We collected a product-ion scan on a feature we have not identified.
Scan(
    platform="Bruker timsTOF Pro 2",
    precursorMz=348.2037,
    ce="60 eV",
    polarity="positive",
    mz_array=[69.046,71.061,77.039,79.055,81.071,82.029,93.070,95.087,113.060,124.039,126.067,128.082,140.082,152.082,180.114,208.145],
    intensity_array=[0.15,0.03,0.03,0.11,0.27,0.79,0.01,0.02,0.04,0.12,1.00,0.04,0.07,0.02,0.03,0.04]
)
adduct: [M+H]+
formula: C17H25N5O3
smiles: Cc1noc(C)c1C(=O)NC1CCCCC1Cc1nn(C)c(=O)n1C
